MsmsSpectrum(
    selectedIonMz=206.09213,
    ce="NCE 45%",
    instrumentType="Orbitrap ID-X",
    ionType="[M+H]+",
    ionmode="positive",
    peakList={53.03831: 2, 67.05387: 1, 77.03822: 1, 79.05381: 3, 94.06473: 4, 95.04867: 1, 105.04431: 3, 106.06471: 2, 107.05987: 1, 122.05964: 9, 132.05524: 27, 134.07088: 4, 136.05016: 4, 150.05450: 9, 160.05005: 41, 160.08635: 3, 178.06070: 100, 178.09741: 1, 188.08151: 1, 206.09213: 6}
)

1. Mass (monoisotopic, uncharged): 205.0851
2. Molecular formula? C10H11N3O2
3. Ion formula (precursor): C10H12N3O2+
4. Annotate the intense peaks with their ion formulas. 178.06070 C8H8N3O2+; 160.05005 C8H6N3O+; 136.05016 C6H6N3O+; 134.07088 C7H8N3+; 132.05524 C7H6N3+
5. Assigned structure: CCn1ncc2cc(C(=O)O)c(C)nc21
